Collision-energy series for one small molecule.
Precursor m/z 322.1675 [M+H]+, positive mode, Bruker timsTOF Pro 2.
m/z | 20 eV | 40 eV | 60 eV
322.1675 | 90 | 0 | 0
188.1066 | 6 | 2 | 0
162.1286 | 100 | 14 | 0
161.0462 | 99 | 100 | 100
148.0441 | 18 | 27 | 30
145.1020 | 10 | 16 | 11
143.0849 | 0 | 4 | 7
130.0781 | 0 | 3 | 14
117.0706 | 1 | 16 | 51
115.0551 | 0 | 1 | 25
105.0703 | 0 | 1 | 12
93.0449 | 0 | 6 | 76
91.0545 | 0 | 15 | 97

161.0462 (C7H5N4O+) becomes the base peak at high energy, while 162.1286 (C11H16N+) holds that role at low energy.
FRAGMENTS: 162.1286 C11H16N+; 161.0462 C7H5N4O+; 145.1020 C11H13+; 130.0781 C10H10+; 117.0706 C9H9+; 115.0551 C9H7+; 105.0703 C8H9+; 93.0449 C5H5N2+
FORMULA: C18H19N5O
SMILES: N1(C(=O)Nc2nnc3ccccn23)CCC(Cc2ccccc2)C1
